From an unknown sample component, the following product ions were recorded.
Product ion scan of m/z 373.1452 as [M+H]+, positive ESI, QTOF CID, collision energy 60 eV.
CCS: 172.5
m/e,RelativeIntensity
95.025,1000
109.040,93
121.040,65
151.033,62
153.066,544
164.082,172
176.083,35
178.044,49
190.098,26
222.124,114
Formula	C17H20N6O2S
Smiles	COCCn1cc(C(=O)N2CCN(c3ncnc4sccc34)CC2)cn1
